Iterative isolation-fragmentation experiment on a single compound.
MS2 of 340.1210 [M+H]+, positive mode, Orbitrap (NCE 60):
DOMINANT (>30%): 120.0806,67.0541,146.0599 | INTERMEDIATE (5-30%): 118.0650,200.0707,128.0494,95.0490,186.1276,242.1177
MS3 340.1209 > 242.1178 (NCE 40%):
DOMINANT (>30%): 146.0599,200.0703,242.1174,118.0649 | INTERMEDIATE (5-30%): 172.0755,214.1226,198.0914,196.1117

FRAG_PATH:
C16H22NO5S+ -(CH6O3S)-> C15H16NO2+
1. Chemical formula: C16H21NO5S
2. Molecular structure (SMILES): C(=O)(Nc1ccc(CCS(C)(=O)=O)cc1)C1(C(=O)O)CCCC1
